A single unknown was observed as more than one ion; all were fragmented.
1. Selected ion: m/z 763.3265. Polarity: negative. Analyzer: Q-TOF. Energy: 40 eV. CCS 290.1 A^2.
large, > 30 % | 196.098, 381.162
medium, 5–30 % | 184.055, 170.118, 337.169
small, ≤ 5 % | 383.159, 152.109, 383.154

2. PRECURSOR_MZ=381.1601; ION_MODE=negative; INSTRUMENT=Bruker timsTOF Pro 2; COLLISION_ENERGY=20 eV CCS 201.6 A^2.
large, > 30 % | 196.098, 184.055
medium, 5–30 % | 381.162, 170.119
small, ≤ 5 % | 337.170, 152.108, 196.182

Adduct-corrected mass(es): 382.1669 from 763.3265 as [2M-H]-, 382.1674 from 381.1601 as [M-H]-.
formula	C17H26N4O4S
fragments	from the [M-H]- precursor, 337.170 C16H25N4O2S-; 196.098 C10H14NO3-; 184.055 C7H10N3OS-; 170.119 C9H16NO2-
smiles	CC(NC(=O)Nc1nnc(C2CCOCC2)s1)C1CC(C(=O)O)C1(C)C
